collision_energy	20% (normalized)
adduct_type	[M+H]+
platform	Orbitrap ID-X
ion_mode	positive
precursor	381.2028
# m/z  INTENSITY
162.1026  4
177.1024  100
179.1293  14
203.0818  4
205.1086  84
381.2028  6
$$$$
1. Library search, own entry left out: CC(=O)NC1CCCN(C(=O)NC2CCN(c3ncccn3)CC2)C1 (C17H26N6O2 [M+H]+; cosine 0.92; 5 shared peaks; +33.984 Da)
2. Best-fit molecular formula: C20H24N6O2
3. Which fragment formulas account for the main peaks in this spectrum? 205.1086 C10H13N4O+, 203.0818 C11H11N2O2+, 179.1293 C9H15N4+, 177.1024 C10H13N2O+, 162.1026 C9H12N3+
4. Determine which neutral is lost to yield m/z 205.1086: C10H12N2O
5. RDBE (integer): 12
6. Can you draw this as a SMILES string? O=C(Nc1ccccc1N1CCCC1=O)NC1CCCN(c2ncccn2)C1
